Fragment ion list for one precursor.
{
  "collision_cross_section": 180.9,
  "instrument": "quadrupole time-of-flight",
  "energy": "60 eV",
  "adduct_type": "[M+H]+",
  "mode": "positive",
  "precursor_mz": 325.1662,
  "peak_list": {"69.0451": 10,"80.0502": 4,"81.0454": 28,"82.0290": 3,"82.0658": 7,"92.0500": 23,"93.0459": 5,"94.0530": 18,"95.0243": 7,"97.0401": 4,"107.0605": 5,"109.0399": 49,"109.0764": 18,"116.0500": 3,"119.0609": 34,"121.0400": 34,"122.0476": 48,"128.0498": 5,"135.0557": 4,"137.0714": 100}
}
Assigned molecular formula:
C18H20N4O2
Putative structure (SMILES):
O1CCN(C(=O)c2cn[nH]c2C(C)C)CC1c1cccc(C#N)c1
Substance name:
3-{4-[5-(propan-2-yl)-1H-pyrazole-4-carbonyl]morpholin-2-yl}benzonitrile
